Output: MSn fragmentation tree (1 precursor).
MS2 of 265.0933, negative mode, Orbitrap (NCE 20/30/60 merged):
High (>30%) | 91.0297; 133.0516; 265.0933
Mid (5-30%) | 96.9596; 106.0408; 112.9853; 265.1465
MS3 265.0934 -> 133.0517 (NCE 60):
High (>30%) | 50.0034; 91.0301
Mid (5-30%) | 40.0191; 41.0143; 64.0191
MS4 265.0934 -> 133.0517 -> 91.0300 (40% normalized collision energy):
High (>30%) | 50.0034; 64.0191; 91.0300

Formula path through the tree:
C11H13N4O4- -(C5H8O4)-> C6H5N4- -(CH2N2)-> C5H3N2-
ADDUCT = [M-H]-
FORMULA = C11H14N4O4
CLASS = Nucleosides, nucleotides, and analogues > Pyrrolopyrimidine nucleosides and nucleotides
SMILES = Nc1ncnc2c1ccn2C1OC(CO)C(O)C1O
NAME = tubercidin
